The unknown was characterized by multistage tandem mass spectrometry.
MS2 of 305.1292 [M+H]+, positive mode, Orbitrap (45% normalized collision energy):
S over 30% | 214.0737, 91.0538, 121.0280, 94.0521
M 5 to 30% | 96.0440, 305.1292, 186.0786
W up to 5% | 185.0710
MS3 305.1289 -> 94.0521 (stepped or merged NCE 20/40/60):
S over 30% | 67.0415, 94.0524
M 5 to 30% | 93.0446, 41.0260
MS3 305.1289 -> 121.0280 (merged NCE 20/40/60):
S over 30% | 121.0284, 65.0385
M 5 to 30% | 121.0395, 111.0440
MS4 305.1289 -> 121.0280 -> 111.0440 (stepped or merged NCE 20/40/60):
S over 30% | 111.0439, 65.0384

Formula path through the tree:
C19H17N2O2+ -(C14H11O2)-> C5H6N2+
C19H17N2O2+ -(C12H12N2)-> C7H5O2+
- State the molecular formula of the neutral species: C19H16N2O2
- Putative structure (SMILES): O=C(Nc1cccnc1)c1ccc(OCc2ccccc2)cc1
